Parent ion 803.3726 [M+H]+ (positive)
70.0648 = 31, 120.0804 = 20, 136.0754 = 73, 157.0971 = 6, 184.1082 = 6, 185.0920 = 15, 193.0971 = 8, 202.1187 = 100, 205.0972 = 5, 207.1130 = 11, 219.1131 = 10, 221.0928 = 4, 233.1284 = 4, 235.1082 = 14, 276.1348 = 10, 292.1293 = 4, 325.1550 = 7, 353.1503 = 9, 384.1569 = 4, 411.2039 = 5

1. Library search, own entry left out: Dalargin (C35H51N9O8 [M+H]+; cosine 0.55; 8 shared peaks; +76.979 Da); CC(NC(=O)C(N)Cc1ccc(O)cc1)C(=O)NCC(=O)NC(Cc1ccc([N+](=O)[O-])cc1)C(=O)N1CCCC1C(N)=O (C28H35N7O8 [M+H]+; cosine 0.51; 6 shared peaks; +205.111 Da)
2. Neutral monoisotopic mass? 802.3650
3. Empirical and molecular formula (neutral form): C40H50N8O10
4. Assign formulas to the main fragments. 276.1348 C14H18N3O3+, 235.1082 C12H15N2O3+, 207.1130 C11H15N2O2+, 202.1187 C8H16N3O3+, 185.0920 C8H13N2O3+, 136.0754 C8H10NO+, 120.0804 C8H10N+, 70.0648 C4H8N+
5. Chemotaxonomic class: Carboxylic acids and derivatives / Amino acids, peptides, and analogues
6. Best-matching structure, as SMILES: CC(NC(=O)C(N)Cc1ccc(O)cc1)C(=O)NC(Cc1ccccc1)C(=O)NCC(=O)NC(Cc1ccc(O)cc1)C(=O)N1CCCC1C(=O)NC(CO)C(N)=O
7. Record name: Dermorphin
8. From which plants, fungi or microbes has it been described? Agalychnis callidryas
9. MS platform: Orbitrap ID-X
10. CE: NCE 30
